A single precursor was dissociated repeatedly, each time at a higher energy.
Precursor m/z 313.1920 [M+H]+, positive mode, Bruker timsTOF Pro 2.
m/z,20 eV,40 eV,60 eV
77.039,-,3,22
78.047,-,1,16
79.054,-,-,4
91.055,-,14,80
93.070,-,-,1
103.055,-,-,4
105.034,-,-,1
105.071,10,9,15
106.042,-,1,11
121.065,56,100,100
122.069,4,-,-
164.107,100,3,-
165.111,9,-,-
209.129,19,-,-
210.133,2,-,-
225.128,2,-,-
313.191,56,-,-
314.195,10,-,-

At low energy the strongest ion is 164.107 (C10H14NO+), but at high energy 121.065 (C8H9O+) outgrows it.
FORMULA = C19H24N2O2
SMILES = COc1cccc(CN(C)CC(=O)NC(C)c2ccccc2)c1
